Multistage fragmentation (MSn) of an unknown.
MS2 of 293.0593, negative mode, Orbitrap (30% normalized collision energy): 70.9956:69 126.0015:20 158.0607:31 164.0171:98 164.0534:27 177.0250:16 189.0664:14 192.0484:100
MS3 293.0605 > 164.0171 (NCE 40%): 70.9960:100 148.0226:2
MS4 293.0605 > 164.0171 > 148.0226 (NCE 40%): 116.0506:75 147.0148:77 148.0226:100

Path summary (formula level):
C13H13N2O4S- -(C5H7NO3)-> C8H6NOS- -(O)-> C8H6NS-
1. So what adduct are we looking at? [M-H]-
2. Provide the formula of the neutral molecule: C13H14N2O4S
3. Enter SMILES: Cc1sc(-c2ccco2)nc1C(=O)N(C)C(C)C(=O)O
